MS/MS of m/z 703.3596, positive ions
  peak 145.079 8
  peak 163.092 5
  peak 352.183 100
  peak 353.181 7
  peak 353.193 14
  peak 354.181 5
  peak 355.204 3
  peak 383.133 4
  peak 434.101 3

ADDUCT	[2M+H]+
NEUTRAL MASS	351.1747
FORMULA	C21H22FN3O
GROUPS	amide, benzene ring, imidazole, aryl fluoride
SMILES	CC(NC(=O)C1(c2ccccc2F)CCCC1)c1nc2ccccc2[nH]1
INSTRUMENT	Bruker timsTOF Pro 2
COLLISION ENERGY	40 eV
